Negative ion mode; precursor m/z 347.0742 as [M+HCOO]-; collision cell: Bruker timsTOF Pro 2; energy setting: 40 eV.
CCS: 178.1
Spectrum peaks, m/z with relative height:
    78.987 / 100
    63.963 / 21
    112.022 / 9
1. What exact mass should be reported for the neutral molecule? 302.0759
2. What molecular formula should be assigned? C12H18N2O3S2
3. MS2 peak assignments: 112.022 C5H6NS-; 78.987 CH3O2S-; 63.963 O2S-
4. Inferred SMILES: CS(=O)(=O)CC1(CNC(=O)NCc2cccs2)CC1
